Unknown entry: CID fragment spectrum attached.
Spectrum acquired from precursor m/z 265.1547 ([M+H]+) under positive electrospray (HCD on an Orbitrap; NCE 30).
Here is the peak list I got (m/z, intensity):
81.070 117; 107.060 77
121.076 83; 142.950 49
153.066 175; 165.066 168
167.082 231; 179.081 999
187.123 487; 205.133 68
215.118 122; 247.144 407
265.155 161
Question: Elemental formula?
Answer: C14H20N2O3
Question: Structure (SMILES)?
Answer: COC(=O)c1cccc(N(C)CC2CCCC2O)n1
